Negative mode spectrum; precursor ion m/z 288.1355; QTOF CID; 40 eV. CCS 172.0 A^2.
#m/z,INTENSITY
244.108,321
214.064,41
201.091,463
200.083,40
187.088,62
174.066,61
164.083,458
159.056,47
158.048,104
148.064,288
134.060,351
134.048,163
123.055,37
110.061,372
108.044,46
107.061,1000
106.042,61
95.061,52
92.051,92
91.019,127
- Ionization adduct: [M-H]-
- Best-fit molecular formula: C15H19N3O3
- Top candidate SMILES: CC1Cc2c(C(=O)N(C)Cc3ccoc3)n[nH]c2C(C)O1
